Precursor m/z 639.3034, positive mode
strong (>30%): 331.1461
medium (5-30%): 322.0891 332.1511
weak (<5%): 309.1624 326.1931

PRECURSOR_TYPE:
[2M+Na]+
Write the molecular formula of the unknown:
C16H24N2O2S
Tentative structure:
Cc1cc(C(C)(C)C)cc(C)c1S(=O)(=O)NC(C)CC#N
MS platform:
Bruker timsTOF Pro 2
Collision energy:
stepped 20/40/60 eV
